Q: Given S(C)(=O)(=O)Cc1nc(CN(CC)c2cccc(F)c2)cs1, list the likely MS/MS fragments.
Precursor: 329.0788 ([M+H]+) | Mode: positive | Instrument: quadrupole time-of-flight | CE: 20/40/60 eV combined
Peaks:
++ 5 to 30%: [176.087, 190.103, 249.085]
+++ over 30%: [110.006, 111.014, 189.999, 250.094, 329.079]
CCS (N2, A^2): 167.3
